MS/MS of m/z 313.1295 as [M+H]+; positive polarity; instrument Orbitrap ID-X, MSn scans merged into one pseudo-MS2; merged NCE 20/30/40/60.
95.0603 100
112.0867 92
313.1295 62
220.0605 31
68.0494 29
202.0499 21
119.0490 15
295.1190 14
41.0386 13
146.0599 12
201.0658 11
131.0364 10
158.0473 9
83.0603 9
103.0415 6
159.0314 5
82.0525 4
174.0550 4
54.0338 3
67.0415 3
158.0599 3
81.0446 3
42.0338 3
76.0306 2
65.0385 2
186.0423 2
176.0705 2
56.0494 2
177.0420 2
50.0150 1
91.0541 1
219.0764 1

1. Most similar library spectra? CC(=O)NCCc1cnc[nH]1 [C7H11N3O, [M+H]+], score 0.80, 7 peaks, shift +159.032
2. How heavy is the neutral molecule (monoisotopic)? 312.1222
3. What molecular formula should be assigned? C16H16N4O3
4. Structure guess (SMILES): COc1ccc2c(=O)c(C(=O)NCCc3cnc[nH]3)c[nH]c2c1
